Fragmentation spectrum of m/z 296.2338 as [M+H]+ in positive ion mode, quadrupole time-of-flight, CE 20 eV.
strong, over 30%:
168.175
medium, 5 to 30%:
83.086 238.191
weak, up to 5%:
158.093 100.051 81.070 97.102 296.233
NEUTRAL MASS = 295.2260
FORMULA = C16H29N3O2
SMILES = COC(C)c1noc(CNC2CC(C)CCC2C(C)C)n1
